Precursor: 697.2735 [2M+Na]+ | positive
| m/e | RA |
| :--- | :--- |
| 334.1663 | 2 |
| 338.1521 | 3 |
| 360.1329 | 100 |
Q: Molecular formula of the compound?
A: C19H19N3O3
Q: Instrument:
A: Bruker timsTOF Pro 2
Q: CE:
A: 40 eV
Q: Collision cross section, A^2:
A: 262.7
